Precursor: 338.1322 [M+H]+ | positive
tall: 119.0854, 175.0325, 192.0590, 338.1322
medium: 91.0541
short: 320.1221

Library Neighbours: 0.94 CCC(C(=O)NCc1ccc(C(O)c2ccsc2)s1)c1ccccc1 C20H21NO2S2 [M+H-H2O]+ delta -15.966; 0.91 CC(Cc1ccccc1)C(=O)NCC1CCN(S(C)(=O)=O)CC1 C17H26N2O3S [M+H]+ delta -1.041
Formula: C19H19N3OS
Fragments: 192.0590 C9H10N3S+; 175.0325 C9H7N2S+; 119.0854 C9H11+
Smiles: CCC(C(=O)NCc1nccnc1-c1cccs1)c1ccccc1
Instrument: Orbitrap ID-X
Collision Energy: NCE 20
